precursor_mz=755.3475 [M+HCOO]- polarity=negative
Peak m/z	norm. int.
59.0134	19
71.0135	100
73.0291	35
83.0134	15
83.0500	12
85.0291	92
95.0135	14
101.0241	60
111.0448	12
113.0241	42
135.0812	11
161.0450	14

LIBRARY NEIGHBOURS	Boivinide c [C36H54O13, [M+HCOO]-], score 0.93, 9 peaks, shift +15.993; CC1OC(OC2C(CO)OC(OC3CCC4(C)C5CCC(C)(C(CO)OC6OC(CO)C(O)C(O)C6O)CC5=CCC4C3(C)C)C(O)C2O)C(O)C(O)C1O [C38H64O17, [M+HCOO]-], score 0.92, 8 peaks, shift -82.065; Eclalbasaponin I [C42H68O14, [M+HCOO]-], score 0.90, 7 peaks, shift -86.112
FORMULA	C36H54O14
PRECURSOR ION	C37H55O16-
NAME	Strophanthin K
SMILES	COC1CC(OC2CCC3(C=O)C4CCC5(C)C(C6=CC(=O)OC6)CCC5(O)C4CCC3(O)C2)OC(C)C1OC1OC(CO)C(O)C(O)C1O
REPORTED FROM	Strophanthus kombe, Adonis tianschanica, among others
INSTRUMENT	Orbitrap ID-X
COLLISION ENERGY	NCE 60%
